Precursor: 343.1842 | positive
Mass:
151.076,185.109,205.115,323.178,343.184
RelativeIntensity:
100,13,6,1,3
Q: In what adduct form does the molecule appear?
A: [M+H]+
Q: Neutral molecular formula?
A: C17H24F2N2O3
Q: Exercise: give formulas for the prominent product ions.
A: 205.115 C9H15F2N2O+, 185.109 C9H14FN2O+, 151.076 C9H11O2+
Q: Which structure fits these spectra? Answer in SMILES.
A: COc1ccc(CNC(=O)NCC2CCC(F)(F)CC2)cc1OC
Q: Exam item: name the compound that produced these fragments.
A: 1-[(4,4-difluorocyclohexyl)methyl]-3-[(3,4-dimethoxyphenyl)methyl]urea
Q: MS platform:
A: Bruker timsTOF Pro 2
Q: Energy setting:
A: 20 eV
Q: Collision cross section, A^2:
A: 184.5
